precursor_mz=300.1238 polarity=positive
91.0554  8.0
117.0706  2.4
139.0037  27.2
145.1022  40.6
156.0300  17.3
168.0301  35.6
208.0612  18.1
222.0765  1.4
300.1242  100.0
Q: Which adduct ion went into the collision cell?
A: [M+H]+
Q: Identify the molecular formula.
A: C17H17NO4
Q: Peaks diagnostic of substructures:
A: 91.0554 = benzyl/tropylium
Q: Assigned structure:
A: O=C(O)c1ccc(C(=O)N2CCCC2Cc2ccccc2)o1
Q: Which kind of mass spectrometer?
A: Bruker timsTOF Pro 2
Q: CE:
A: 20 eV
Q: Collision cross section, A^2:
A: 167.0
